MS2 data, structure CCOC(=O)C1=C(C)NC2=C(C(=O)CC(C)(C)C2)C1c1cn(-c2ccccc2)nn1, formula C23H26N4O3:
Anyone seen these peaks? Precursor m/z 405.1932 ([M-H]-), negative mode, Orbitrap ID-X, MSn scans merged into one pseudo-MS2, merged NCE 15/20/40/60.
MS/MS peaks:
116.050 100
40.019 37
144.056 14
